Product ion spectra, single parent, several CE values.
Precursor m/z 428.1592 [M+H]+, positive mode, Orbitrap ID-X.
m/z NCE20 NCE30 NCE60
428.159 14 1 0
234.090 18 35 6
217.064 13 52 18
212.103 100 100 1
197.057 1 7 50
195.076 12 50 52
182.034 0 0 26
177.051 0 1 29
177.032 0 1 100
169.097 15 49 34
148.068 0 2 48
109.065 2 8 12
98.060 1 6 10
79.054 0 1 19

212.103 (C9H14N3O3+) dominates at low energy and 177.032 (C8H5F4+) at high energy.
{"fragments": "234.090 C11H12F4N+, 217.064 C11H9F4+, 212.103 C9H14N3O3+, 197.057 C11H8F3+, 195.076 C9H11N2O3+, 177.051 C11H7F2+, 177.032 C8H5F4+, 169.097 C8H13N2O2+", "formula": "C20H21F4N3O3", "smiles": "C1CC1(CNC(=O)Nc1cc(C2CCOCC2)on1)c1cc(F)cc(C(F)(F)F)c1"}
